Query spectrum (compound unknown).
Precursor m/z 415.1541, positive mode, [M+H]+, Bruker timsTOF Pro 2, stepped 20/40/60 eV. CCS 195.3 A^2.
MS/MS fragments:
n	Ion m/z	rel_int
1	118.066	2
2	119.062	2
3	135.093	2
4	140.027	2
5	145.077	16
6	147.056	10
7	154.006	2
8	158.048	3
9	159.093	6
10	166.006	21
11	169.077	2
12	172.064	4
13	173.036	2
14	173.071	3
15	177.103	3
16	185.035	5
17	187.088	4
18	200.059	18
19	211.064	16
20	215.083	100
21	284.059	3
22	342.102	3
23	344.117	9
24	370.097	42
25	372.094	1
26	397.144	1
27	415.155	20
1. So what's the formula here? C21H23ClN4O3
2. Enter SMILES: CCNC(=O)c1ccc(Cl)cc1NCC(=O)N1c2ccccc2NC(=O)CC1C
